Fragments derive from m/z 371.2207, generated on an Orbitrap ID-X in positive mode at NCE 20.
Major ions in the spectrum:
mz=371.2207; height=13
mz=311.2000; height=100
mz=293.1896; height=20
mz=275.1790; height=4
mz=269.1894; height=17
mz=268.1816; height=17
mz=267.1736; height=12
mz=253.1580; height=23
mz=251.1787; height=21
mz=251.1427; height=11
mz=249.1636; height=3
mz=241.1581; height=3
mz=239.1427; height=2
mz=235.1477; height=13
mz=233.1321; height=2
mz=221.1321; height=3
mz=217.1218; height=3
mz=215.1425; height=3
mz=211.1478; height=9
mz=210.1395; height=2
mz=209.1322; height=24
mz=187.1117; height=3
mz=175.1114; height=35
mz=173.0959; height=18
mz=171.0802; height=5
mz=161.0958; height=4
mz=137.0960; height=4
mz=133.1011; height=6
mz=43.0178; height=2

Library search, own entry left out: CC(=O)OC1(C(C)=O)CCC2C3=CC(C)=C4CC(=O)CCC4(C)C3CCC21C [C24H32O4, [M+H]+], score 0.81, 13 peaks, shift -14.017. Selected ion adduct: [M+H]+. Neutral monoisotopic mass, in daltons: 370.2144. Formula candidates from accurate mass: C11H31ClN10S (-2.2 ppm), C23H30O4 (-2.7 ppm), C17H35ClO6 (+3.3 ppm), C10H28FN10O2P (+4.3 ppm); 23 CHNOPSFCl formulas within 5 ppm. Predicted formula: C23H30O4. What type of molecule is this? Lipids and lipid-like molecules > Steroids and steroid derivatives > Pregnane steroids. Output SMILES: C(C)(=O)C1(OC(C)=O)CCC2C3C=C(C)C4=CC(=O)CCC4C3CCC21C. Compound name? Nomegestrol acetate.
